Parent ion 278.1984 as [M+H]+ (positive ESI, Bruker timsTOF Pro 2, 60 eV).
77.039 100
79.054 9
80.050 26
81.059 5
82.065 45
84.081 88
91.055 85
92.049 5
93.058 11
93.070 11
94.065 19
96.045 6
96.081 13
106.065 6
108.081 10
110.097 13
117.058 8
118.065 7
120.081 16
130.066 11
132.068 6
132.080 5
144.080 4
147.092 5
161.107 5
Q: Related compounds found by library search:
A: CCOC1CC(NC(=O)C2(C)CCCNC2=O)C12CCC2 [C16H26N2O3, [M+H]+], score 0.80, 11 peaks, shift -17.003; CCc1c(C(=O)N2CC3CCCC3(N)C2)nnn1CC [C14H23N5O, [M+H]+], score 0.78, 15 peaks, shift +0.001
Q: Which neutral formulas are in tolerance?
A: C11H24FN5O2 (-1.0 ppm), C12H28N3O2P (-2.9 ppm), C14H23N5O (+3.1 ppm), C13H28ClN3O (-3.5 ppm), C11H27N5OS (-9.0 ppm); 7 CHNOPSFCl formulas within 10 ppm
Q: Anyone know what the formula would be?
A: C14H23N5O
Q: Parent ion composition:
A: C14H24N5O+
Q: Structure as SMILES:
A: CCc1c(C(=O)NC2CC(N)C23CCC3)nnn1CC
